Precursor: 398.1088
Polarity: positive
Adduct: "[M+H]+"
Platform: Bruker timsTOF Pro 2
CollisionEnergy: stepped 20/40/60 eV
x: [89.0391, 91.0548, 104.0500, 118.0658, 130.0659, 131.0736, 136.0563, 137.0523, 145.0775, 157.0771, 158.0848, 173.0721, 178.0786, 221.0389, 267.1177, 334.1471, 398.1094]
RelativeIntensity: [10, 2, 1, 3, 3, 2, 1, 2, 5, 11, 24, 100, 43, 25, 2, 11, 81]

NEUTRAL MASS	397.1009
PRECURSOR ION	C19H17FN5O2S+
FRAGMENTS	178.0786 C9H9FN3+; 89.0391 C7H5+
FORMULA	C19H16FN5O2S
RDBE	14
GROUPS	benzene ring, imidazole, aryl fluoride
SMILES	Fc1ccccc1-c1nnc(S(=O)(=O)Cc2ccc(-n3ccnc3)cc2)n1C
